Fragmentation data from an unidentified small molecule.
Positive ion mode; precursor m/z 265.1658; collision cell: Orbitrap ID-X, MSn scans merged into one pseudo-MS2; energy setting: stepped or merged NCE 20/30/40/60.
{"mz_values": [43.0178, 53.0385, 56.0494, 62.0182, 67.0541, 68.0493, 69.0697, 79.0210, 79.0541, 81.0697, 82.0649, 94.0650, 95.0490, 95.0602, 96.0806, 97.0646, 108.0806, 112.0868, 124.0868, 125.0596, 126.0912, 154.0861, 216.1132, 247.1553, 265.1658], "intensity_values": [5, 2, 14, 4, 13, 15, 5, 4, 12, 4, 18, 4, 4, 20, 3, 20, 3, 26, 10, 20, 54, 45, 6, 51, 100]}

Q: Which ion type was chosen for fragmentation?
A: [M+H]+
Q: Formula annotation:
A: C13H20N4O2
Q: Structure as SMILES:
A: Cc1c(NC(=O)C23CNCC2CCOC3)cnn1C
